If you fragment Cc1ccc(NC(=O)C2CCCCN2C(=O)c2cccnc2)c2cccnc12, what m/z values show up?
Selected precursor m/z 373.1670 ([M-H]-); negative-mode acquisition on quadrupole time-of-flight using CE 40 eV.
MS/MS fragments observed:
78.0356	287
82.0676	22
108.0459	25
110.0619	177
122.0253	95
157.0772	999
187.0881	352
189.1036	443
251.1182	106
294.1236	83
373.1680	233
